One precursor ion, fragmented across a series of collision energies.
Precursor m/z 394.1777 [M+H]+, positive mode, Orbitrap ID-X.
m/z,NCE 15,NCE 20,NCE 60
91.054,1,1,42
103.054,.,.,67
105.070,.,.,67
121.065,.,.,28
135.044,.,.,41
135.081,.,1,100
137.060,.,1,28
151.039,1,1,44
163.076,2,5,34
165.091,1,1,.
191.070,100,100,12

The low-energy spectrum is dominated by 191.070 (C11H11O3+), the high-energy spectrum by 135.081 (C9H11O+).
- Major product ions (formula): 191.070 C11H11O3+, 163.076 C10H11O2+, 151.039 C8H7O3+, 137.060 C8H9O2+, 135.081 C9H11O+, 135.044 C8H7O2+, 121.065 C8H9O+, 105.070 C8H9+
- Determine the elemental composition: C22H23N3O4
- Any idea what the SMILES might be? C=CCOc1cc(OC)ccc1C(=O)NC(C)c1nc(Cc2ccccc2)no1
